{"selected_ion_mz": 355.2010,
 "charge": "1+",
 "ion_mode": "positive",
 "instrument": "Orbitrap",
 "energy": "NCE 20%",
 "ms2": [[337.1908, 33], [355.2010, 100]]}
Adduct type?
[M+H]+
Neutral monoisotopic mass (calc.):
354.1943
Formula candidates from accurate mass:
C11H24F2N8O3 (-0.6 ppm), C21H26N2O3 (-1.7 ppm), C14H31FN4OS2 (+3.9 ppm); 22 CHNOPSFCl formulas within 5 ppm
Molecular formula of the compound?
C21H26N2O3
Can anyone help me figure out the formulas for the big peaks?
337.1908 C21H25N2O2+
NPClassifier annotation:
Alkaloids > Tryptophan alkaloids > Aspidosperma-Iboga hybrid type (Vinca alkaloids)
Annotation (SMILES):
CCC12CCCN3CCc4c(n(c5ccccc45)C(O)(C(=O)OC)C1)C32
What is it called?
vincamine
